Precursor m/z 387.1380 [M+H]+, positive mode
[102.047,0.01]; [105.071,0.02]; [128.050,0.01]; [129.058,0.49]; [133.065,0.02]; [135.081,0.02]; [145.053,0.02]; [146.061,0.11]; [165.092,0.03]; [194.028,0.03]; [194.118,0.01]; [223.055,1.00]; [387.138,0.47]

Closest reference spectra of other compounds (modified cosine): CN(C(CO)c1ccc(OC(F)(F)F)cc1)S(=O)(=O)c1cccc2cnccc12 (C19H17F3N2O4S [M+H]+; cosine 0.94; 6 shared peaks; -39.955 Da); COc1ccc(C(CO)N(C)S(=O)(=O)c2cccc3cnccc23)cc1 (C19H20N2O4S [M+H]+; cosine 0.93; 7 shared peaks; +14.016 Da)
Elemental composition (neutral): C20H22N2O4S
MS2 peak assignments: 146.061 C9H8NO+, 129.058 C9H7N+
Annotated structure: COCC(c1ccc(OC)cc1)N(C)S(=O)(=O)c1cccc2cnccc12
MS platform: Bruker timsTOF Pro 2
Energy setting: 20/40/60 eV combined
CCS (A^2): 191.2
